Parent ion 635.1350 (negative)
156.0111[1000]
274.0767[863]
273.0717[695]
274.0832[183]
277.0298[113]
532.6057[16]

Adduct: [2M-H]-
Formula: C12H18N2O4S2
Fragments: 156.0111 C6H6NO2S-
Smiles: Cc1sc(CCNS(=O)(=O)CCC2CC2)nc1C(=O)O
Instrument: Bruker timsTOF Pro 2
Collision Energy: 40 eV
Ccs: 240.3
